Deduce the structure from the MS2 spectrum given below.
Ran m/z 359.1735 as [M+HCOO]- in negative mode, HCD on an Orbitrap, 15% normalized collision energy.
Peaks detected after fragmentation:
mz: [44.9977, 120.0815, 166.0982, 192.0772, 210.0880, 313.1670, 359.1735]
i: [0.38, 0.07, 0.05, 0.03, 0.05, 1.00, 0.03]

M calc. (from [M+HCOO]-): 359.1735 - 44.9982 = 314.1753 Da
formula_candidates=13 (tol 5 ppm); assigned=C17H22N4O2; error=+3.3 ppm; rdbe=9
Annotated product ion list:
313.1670 C17H21N4O2-, loss of formic acid from the adduct (CH2O2)
166.0982 C8H12N3O-, loss of C10H11NO3
120.0815 C8H10N-, loss of C10H13N3O4
Which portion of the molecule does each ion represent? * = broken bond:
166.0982 *Nc1cnn(C2CCOCC2)c1
120.0815 *Nc1ccc(C)c(C)c1
This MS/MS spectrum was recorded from Cc1ccc(NC(=O)Nc2cnn(C3CCOCC3)c2)cc1C, which has the formula C17H22N4O2.
